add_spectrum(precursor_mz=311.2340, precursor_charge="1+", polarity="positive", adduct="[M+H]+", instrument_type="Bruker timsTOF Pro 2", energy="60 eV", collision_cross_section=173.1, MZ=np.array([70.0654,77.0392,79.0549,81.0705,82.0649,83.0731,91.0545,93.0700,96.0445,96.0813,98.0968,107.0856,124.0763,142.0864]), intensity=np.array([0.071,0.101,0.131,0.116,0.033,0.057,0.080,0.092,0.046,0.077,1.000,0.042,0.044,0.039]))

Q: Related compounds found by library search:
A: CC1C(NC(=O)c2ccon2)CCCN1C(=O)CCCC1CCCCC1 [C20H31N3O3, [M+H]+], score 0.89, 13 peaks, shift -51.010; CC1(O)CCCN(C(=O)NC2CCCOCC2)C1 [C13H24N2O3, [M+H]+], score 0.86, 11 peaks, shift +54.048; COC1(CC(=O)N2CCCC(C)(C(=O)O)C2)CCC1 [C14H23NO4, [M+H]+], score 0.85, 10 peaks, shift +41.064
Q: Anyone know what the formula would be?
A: C17H30N2O3
Q: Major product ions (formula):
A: 98.0968 C6H12N+, 81.0705 C6H9+, 79.0549 C6H7+
Q: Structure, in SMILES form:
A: CC1(O)CCCN(C(=O)NC2CCOC3(CCCCC3)C2)C1
